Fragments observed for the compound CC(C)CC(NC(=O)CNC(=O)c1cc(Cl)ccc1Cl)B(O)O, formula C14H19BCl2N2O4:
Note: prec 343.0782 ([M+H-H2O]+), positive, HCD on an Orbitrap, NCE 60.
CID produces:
tall (above 30% of base peak) at m/z 172.9549.
medium (5-30%) at m/z 43.0540; 71.0850.
short (below 5%) at m/z 41.0383; 45.0139; 128.0017; 162.9704.
